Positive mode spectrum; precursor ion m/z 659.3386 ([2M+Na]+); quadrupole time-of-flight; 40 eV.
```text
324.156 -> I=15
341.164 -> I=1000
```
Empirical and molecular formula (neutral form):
C18H23FN2O2
